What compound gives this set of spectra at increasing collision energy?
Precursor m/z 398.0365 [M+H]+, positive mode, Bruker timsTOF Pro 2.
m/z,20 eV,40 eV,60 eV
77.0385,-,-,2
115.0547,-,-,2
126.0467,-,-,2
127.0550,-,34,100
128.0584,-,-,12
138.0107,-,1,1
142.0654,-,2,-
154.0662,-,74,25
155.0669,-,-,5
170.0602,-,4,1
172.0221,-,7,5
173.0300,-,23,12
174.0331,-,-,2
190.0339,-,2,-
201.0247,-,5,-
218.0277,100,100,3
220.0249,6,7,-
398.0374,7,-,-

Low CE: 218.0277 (C11H8NO2S+) most intense. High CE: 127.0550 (C10H7+) most intense.
1. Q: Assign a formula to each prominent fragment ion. 218.0277 C11H8NO2S+; 173.0300 C10H7NS+; 154.0662 C11H8N+; 127.0550 C10H7+
2. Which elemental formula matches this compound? C19H12ClN3O3S
3. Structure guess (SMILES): O=S1(=O)c2cccc3cccc(c23)N1Cc1nc(-c2cccc(Cl)c2)no1
